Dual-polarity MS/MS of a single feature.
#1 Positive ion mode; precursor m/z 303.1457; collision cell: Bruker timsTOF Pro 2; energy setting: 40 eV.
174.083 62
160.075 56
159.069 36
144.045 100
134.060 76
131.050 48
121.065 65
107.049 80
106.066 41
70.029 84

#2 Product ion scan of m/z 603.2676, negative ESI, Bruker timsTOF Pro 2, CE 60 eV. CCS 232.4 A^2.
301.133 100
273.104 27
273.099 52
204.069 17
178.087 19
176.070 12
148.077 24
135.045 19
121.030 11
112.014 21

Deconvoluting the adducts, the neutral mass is 302.1384 from 303.1457 as [M+H]+; 302.1374 from 603.2676 as [2M-H]-.
1. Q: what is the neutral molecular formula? C15H18N4O3
2. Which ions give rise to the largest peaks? from the [M+H]+ precursor, 144.045 C9H6NO+; 134.060 C8H8NO+; 121.065 C8H9O+; 107.049 C7H7O+; 70.029 C3H4NO+
3. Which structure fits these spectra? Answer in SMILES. CCn1nncc1C(=O)N1CCOC(c2cccc(O)c2)C1
